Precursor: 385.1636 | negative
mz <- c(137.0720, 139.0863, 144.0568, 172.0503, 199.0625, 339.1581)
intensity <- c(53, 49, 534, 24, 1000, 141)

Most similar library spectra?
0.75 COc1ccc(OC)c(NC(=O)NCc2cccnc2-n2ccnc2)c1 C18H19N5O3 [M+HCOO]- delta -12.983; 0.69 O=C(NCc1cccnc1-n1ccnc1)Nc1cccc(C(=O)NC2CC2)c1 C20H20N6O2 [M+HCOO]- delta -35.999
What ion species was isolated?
[M+HCOO]-
Which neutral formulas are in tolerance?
C15H33O2PS2 (-1.7 ppm), C17H20N6O2 (+1.8 ppm), C22H25FS (-2.1 ppm), C11H25ClN6O4 (+8.3 ppm); 50 CHNOPSFCl formulas within 10 ppm
Formula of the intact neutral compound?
C17H20N6O2
Proposed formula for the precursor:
C18H21N6O4-
Total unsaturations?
11
Present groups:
lactam, urea, pyridine, pyrrolidine, pyrazole
Structure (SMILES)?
O=C1CC2(CCN(C(=O)NCc3ccnc(-n4cccn4)c3)C2)CN1
Instrument:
Bruker timsTOF Pro 2
Which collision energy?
40 eV
Collision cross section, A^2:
196.9
